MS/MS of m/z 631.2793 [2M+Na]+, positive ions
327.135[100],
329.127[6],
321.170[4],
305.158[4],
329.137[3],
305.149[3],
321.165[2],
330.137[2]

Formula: C13H24N2O4S
Instrument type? Bruker timsTOF Pro 2
Energy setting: 20 eV
CCS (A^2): 244.4
